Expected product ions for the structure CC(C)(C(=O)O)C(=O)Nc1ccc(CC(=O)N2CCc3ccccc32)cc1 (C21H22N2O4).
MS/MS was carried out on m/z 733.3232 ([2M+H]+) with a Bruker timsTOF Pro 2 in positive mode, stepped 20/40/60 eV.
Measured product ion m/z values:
367.166;100% = C21H23N2O4+
349.156;11% = C21H21N2O3+
323.176;20% = C20H23N2O2+
253.134;19% = C16H17N2O+
202.088;2% = C12H12NO2+
176.109;5% = C11H14NO+
120.081;6% = C8H10N+
CCS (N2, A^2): 268.3
